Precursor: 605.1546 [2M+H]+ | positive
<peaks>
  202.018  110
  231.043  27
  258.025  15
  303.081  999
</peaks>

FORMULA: C12H15FN2O4S
SMILES: CN(C)S(=O)(=O)c1ccc(C(=O)N2CCC=C(F)C2)o1
INSTRUMENT: Bruker timsTOF Pro 2
COLLISION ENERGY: 40 eV
CCS: 223.2
